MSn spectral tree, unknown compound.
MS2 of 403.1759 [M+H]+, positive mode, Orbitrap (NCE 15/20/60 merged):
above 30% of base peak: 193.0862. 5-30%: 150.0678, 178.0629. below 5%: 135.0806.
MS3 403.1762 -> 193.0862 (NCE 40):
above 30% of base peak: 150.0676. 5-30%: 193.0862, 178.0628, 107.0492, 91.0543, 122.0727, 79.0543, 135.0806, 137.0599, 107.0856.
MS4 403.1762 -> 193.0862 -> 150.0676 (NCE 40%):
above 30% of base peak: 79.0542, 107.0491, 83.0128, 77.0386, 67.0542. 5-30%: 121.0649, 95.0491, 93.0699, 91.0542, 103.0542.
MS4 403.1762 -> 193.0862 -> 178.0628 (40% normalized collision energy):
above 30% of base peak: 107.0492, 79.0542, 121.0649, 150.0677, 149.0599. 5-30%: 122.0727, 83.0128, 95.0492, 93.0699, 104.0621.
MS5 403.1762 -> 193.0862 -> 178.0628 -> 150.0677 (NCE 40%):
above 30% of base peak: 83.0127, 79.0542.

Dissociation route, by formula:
C22H27O7+ -(C11H14O4)-> C11H13O3+ -(C2H3O)-> C9H10O2+
C22H27O7+ -(C11H14O4)-> C11H13O3+ -(CH3)-> C10H10O3+ -(CO)-> C9H10O2+
Molecular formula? C22H26O7
Identity: 4-(4-hydroxy-2-methoxy-3,5,6-trimethylbenzoyl)oxy-2-methoxy-3,5,6-trimethylbenzoic acid
Molecular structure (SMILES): COc1c(C)c(O)c(C)c(C)c1C(=O)Oc1c(C)c(C)c(C(=O)O)c(OC)c1C
